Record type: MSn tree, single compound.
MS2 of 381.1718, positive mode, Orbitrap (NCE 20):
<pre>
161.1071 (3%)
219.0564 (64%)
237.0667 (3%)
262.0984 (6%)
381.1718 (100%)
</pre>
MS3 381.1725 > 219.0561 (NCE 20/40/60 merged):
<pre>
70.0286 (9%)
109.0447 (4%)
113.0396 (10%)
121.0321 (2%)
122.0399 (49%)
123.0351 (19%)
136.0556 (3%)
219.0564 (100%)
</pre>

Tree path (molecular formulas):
C21H22FN4O2+ -(C10H14N2)-> C11H8FN2O2+
adduct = [M+H]+
formula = C21H21FN4O2
smiles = c1c(OC)c(C(=O)N2CCN(c3ccccc3)CC2)nn1-c1ccc(F)cc1
